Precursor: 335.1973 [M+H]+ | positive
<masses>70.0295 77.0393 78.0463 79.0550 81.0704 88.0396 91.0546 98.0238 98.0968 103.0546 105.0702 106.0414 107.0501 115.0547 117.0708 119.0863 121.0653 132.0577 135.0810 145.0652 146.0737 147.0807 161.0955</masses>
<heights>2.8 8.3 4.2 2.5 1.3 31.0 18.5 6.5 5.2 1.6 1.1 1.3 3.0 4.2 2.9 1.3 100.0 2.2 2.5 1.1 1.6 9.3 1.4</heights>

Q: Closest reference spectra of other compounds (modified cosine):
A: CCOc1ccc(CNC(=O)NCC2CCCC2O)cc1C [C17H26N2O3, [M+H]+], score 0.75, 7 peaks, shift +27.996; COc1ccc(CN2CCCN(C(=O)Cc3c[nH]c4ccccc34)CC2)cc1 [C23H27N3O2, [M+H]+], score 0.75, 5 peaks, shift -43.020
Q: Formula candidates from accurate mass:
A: C18H26N2O4 (+2.3 ppm), C16H31O5P (-2.7 ppm), C19H27FN2S (+6.4 ppm), C13H24F2N6O2 (-8.5 ppm), C16H25F3N2O2 (+9.6 ppm); 28 CHNOPSFCl formulas within 10 ppm
Q: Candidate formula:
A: C18H26N2O4
Q: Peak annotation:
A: 121.0653 C8H9O+, 91.0546 C7H7+, 88.0396 C3H6NO2+
Q: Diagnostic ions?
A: 91.0546 = benzyl/tropylium; 77.0393 = phenyl
Q: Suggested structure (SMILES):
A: c1(OC)ccc(C2CCCCCN2C(=O)CCNC(=O)OC)cc1
Q: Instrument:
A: Bruker timsTOF Pro 2
Q: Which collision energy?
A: 60 eV
Q: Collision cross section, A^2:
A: 180.7
